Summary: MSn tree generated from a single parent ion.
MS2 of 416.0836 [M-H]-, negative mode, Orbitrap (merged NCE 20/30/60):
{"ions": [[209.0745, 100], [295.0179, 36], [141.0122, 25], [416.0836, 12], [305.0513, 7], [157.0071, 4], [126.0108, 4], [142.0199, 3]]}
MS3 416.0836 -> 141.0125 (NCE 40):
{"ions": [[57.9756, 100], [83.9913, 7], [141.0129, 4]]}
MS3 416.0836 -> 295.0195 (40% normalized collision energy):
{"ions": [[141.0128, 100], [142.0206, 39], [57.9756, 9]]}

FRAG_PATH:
C20H19ClN3O3S- -(C15H14ClNO2)-> C5H5N2OS-
1. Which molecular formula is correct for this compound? C20H20ClN3O3S
2. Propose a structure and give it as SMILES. CNC(=S)N(Cc1ccc(OC)cc1)C1CC(=O)N(c2ccc(Cl)cc2)C1=O
